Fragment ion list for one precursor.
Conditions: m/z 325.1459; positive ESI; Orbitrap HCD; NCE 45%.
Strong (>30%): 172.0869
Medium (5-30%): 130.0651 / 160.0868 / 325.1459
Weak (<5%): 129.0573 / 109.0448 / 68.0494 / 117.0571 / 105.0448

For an [M+H]+ ion, the uncharged species has mass 325.1459 - 1.0073 = 324.1386 Da.
Accurate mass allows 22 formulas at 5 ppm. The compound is C18H17FN4O (0.0 ppm, 12 rings plus double bonds).
Annotated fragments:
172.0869 C10H10N3+, loss of C8H8FNO
160.0868 C9H10N3+, loss of C9H8FNO
130.0651 C9H8N+, loss of C9H10FN3O
Rough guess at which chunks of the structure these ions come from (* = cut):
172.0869 *Cc1cc(-c2ccccn2)nn1C
160.0868 *c1cc(-c2ccccn2)nn1C
Everything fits Cn1nc(-c2ccccn2)cc1CNC(=O)Cc1ccc(F)cc1, a C18H17FN4O molecule.
